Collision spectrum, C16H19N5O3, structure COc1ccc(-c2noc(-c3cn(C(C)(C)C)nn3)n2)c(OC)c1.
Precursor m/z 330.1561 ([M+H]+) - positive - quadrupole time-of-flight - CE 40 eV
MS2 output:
77.0388 ... 20
96.0199 ... 54
107.0499 ... 39
108.0569 ... 20
109.0636 ... 27
122.0611 ... 41
137.0607 ... 51
149.0458 ... 56
150.0552 ... 42
164.0699 ... 83
177.0665 ... 100
188.0459 ... 48
200.0460 ... 34
215.0683 ... 20
216.0410 ... 71
231.0643 ... 31
Ion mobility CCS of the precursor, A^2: 187.6
